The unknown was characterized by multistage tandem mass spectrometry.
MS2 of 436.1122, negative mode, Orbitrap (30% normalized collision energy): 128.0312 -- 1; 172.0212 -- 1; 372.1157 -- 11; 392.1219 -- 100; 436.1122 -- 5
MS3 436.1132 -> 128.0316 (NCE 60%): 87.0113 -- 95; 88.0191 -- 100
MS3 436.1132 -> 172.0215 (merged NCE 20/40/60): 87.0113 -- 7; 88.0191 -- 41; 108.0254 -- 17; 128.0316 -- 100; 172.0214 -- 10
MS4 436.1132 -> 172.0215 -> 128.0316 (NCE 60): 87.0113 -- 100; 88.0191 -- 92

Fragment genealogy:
C22H21ClF2NO4- -(C16H17ClO4)-> C6H4F2N-
C22H21ClF2NO4- -(C15H17ClO2)-> C7H4F2NO2- -(CO2)-> C6H4F2N-
Determine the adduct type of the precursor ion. [M-H]-
What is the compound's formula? C22H22ClF2NO4
Compound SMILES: CC1(C)CCC(C)(C)c2cc(C(=O)Nc3cc(F)c(C(=O)O)c(F)c3)c(O)c(Cl)c21
